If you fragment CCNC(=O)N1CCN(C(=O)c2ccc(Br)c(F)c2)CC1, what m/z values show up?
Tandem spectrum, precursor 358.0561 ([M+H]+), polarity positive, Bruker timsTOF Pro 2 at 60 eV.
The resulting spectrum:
94.0220 = 17 (C6H3F+) | 172.9400 = 100 (C6H3BrF+) | 190.9505 = 3 | 200.9350 = 67 (C7H3BrFO+) | 200.9460 = 29
CCS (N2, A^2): 172.4
